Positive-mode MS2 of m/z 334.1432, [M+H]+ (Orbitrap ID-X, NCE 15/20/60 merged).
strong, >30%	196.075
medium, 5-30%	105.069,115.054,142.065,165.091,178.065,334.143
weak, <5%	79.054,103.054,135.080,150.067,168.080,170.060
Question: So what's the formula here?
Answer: C21H19NO3
Question: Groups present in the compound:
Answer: lactam, methoxy, benzene ring
Question: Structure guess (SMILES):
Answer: COc1ccc(C2CC(=O)Nc3ccc4ccccc4c32)c(OC)c1
